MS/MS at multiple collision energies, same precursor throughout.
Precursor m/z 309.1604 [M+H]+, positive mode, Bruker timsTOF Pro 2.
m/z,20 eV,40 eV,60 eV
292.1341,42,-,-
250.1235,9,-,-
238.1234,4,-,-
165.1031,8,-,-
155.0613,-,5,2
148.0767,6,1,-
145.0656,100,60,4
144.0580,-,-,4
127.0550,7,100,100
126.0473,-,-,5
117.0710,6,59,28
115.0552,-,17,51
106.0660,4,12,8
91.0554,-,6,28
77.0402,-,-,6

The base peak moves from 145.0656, C10H9O+, at the lowest energy to 127.0550, C10H7+, at the highest.
- Molecular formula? C19H20N2O2
- Assigned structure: NC(=O)CCN(C(=O)C1CC1c1ccccc1)c1ccccc1
- What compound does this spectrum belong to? 3-[N-phenyl-1-(2-phenylcyclopropyl)formamido]propanamide
